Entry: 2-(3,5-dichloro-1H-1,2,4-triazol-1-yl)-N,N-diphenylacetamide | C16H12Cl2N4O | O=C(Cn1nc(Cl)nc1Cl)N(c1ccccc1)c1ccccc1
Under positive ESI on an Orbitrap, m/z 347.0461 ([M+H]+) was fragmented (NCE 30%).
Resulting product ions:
MZ|RA
132.044|8
169.089|13
170.096|9
182.096|49
193.089|7
210.091|100
329.036|11
347.046|11
